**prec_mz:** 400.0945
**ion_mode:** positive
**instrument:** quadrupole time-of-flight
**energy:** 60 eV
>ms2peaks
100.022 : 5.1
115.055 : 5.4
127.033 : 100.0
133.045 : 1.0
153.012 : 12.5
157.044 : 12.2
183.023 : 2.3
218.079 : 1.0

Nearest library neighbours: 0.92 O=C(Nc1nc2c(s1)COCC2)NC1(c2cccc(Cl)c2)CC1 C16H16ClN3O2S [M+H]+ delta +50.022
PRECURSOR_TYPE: [M+H]+
What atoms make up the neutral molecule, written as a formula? C17H16F3N3O3S
Structure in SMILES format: O=C(Nc1nc2c(s1)COCC2)NC1(c2cccc(OC(F)(F)F)c2)CC1
